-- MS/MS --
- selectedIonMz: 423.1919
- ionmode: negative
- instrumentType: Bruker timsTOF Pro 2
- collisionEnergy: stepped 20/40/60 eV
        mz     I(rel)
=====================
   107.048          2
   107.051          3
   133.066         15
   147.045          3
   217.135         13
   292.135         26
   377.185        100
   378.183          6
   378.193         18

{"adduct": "[M+HCOO]-", "neutral_losses": "CH2O2 (formic acid from the adduct) to 377.185", "formula": "C23H26N2O3", "smiles": "CC(C)NC(=O)c1cccc2c1CCCN2C(=O)C1COc2ccccc2C1"}
